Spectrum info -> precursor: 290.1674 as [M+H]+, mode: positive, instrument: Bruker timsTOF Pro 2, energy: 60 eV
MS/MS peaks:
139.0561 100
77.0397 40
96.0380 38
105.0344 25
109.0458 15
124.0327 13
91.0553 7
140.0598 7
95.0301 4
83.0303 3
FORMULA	C16H20FN3O
GROUPS	methoxy; tertiary amine; benzene ring; pyrrolidine; pyrazole; aryl fluoride
NAME	4-{1-[(3-fluoro-4-methoxyphenyl)methyl]pyrrolidin-2-yl}-1-methyl-1H-pyrazole
SMILES	COc1ccc(CN2CCCC2c2cnn(C)c2)cc1F
